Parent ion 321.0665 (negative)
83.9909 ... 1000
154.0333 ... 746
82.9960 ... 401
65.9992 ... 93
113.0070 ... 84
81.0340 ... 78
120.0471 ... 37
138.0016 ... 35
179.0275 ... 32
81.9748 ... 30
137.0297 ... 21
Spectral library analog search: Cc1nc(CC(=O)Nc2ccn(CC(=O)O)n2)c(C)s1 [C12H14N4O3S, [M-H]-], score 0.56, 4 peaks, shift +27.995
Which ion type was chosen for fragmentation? [M-H]-
Proposed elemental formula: C13H14N4O4S
Annotate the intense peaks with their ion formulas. 154.0333 C7H8NOS-; 138.0016 C6H4NOS-; 83.9909 C3H2NS-
Enter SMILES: c1(NC(=O)c2csc(C3CCCO3)n2)ccn(CC(=O)O)n1
Instrument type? Bruker timsTOF Pro 2
CE: 60 eV
Collision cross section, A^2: 185.1
